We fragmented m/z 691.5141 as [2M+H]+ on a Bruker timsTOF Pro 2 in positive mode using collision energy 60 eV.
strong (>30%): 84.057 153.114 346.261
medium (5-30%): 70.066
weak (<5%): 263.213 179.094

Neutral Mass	345.2529
Formula	C19H31N5O
Fragments	346.261 C19H32N5O+; 153.114 C7H13N4+; 84.057 C3H6N3+
Diagnostic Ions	70.066 = pyrrolinium (proline/pyrrolidine immonium)
Smiles	Cn1cnnc1C1CCCN1C(=O)NC1CCC2(CCCCC2)CC1
